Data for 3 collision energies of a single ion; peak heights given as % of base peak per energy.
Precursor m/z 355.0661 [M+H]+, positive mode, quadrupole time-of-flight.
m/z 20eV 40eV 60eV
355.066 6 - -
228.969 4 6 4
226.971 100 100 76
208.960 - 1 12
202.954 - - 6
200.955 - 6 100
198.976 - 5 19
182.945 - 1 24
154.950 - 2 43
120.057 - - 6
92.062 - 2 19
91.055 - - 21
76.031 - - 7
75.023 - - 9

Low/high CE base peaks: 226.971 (C9H8BrO2+) / 200.955 (C7H6BrO2+).
1. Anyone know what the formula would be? C15H19BrN2O3
2. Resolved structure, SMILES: CC1CC(=O)NCCN1Cc1cc2c(cc1Br)OCCO2
